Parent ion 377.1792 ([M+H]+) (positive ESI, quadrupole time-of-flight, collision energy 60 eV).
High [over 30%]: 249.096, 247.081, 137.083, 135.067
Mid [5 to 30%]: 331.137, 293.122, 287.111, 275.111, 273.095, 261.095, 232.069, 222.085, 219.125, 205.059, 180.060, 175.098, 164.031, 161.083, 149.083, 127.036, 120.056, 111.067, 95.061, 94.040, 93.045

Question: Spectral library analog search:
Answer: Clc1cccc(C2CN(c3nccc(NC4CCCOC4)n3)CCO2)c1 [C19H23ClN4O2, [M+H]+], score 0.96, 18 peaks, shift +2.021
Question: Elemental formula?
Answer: C19H22F2N4O2
Question: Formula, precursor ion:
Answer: C19H23F2N4O2+
Question: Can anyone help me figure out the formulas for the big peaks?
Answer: 249.096 C12H11F2N4+; 247.081 C12H9F2N4+; 94.040 C4H4N3+
Question: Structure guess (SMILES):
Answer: Fc1ccc(C2CN(c3nccc(NC4CCCOC4)n3)CCO2)cc1F
Question: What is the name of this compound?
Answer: 2-[2-(3,4-difluorophenyl)morpholin-4-yl]-N-(oxan-3-yl)pyrimidin-4-amine
